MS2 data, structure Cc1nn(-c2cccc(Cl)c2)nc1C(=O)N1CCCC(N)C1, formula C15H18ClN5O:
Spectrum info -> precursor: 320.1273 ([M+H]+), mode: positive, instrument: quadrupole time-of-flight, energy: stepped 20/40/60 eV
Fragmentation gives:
mass/charge	84.081	99.000	111.000	115.030	123.995	151.006	220.028	303.101	320.128
height	7.8	5.8	16.8	6.0	6.1	19.8	100.0	46.7	14.1
